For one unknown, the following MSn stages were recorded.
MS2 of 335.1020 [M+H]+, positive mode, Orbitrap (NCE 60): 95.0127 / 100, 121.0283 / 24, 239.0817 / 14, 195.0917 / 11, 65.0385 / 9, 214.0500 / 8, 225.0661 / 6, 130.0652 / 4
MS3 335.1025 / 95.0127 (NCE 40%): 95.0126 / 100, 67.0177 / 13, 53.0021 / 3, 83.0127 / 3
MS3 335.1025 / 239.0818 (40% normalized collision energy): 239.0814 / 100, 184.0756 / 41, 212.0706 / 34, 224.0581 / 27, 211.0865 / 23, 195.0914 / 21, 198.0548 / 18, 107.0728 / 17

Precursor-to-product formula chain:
C19H15N2O4+, minus C14H12N2O2 gives C5H3O2+
C19H15N2O4+, minus C5H4O2 gives C14H11N2O2+
Question: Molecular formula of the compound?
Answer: C19H14N2O4
Question: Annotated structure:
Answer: O=C(Nc1ccc2c(c1)C(=O)N(C)c1ccccc1O2)c1ccco1
